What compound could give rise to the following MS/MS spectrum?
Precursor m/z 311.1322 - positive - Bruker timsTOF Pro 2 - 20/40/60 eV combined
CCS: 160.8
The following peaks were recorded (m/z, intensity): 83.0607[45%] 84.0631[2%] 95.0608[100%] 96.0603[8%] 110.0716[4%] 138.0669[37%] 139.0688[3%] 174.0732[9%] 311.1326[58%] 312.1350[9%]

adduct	[M+H]+
formula	C14H16F2N4O2
groups	urea; benzene ring; pyrazole; aryl fluoride
smiles	Cn1cc(CNC(=O)NCCOc2ccc(F)c(F)c2)cn1
